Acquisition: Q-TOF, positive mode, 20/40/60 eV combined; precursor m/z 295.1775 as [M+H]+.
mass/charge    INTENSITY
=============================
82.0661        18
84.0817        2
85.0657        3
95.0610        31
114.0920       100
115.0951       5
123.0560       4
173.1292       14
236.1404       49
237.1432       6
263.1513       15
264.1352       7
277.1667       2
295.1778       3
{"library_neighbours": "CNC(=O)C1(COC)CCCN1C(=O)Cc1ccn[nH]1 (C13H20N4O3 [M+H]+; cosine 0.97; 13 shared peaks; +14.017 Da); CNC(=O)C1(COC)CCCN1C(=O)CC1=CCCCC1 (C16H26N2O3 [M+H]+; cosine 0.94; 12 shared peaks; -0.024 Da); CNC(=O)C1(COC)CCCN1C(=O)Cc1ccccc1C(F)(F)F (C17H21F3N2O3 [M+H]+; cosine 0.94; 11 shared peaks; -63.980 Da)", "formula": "C14H22N4O3", "precursor_ion": "C14H23N4O3+", "fragments": "263.1513 C13H19N4O2+, 236.1404 C12H18N3O2+, 114.0920 C6H12NO+, 95.0610 C5H7N2+, 82.0661 C5H8N+", "smiles": "CNC(=O)C1(COC)CCCN1C(=O)Cc1cc(C)[nH]n1"}
